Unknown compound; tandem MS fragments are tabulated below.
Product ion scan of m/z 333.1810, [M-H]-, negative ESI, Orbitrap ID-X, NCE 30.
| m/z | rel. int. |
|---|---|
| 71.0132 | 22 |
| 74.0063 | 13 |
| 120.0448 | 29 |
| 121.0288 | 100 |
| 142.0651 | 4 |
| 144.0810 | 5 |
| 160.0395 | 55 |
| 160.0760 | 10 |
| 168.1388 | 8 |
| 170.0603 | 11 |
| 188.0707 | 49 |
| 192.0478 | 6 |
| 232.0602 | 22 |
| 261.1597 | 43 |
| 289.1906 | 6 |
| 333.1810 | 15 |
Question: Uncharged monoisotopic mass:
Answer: 334.1893
Question: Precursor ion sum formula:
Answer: C18H25N2O4-
Question: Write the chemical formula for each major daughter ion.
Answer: 261.1597 C15H21N2O2-; 188.0707 C11H10NO2-; 160.0395 C9H6NO2-; 120.0448 C7H6NO-; 71.0132 C3H3O2-
Question: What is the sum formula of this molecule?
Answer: C18H26N2O4
Question: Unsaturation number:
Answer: 7
Question: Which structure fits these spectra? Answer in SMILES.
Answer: CCCN(CCC)C(=O)C(CCC(=O)O)NC(=O)c1ccccc1
Question: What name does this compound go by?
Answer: proglumide
